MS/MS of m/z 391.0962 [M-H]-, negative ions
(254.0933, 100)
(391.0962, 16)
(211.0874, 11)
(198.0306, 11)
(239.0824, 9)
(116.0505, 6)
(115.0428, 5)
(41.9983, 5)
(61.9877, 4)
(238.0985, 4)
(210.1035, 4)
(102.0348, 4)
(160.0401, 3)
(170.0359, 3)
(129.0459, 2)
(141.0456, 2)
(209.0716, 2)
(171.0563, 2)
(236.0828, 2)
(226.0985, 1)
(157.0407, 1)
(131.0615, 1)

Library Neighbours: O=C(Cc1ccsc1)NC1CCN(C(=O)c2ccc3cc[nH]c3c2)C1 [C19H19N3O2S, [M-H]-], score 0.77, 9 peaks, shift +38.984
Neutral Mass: 392.1040
Formula: C21H17ClN4O2
Name: 4-{2-[3-(3-CHLOROPHENYL)-1,2,4-OXADIAZOL-5-YL]PYRROLIDINE-1-CARBONYL}-1H-INDOLE
Smiles: O=C(c1cccc2[nH]ccc12)N1CCCC1c1nc(-c2cccc(Cl)c2)no1
Instrument: Orbitrap ID-X, MSn scans merged into one pseudo-MS2
Collision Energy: NCE 20/30/40/60 merged
